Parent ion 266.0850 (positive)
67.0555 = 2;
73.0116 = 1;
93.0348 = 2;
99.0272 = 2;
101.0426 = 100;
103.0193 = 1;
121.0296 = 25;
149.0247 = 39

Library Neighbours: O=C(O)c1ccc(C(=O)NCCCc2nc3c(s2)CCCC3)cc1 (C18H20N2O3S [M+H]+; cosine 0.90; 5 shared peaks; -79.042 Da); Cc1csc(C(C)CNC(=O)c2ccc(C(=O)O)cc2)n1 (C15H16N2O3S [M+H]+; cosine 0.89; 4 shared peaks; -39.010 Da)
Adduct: [M+H]+
Neutral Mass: 265.0773
Candidate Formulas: C13H15NO3S (+1.7 ppm), C10H14ClF2N3O (-6.1 ppm), C8H15F4NO2S (+6.6 ppm), C9H15NO8 (-7.7 ppm); 20 CHNOPSFCl formulas within 10 ppm
Formula: C13H15NO3S
Fragments: 149.0247 C8H5O3+; 121.0296 C7H5O2+; 101.0426 C5H9S+
Smiles: O=C(O)c1cccc(C(=O)NCC2CCCS2)c1
Name: 3-{[(thiolan-2-yl)methyl]carbamoyl}benzoic acid
Instrument: Bruker timsTOF Pro 2
Collision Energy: 40 eV
Ccs: 162.2
